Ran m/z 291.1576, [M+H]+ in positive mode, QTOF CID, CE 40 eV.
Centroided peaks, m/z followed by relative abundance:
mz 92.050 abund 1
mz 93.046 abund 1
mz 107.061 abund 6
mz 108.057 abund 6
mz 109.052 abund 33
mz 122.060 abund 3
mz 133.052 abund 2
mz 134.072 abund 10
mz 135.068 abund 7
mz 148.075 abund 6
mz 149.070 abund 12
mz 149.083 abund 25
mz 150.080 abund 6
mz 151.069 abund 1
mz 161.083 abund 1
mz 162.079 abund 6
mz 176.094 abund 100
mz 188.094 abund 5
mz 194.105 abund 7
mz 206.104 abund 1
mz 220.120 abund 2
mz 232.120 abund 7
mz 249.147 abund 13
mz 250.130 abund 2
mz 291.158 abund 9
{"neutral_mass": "290.1491", "precursor_ion": "C13H19N6O2+", "fragments": "249.147 C11H17N6O+, 232.120 C11H14N5O+, 194.105 C8H12N5O+, 176.094 C8H10N5+, 135.068 C6H7N4+", "neutral_losses": "C2H2O (ketene) to 249.147", "formula": "C13H18N6O2", "rdbe": "8", "groups": "amide, aniline nitrogen, morpholine, pyrimidine", "smiles": "CC(=O)NCC1CN(c2cc(C)nc3ncnn23)CCO1"}
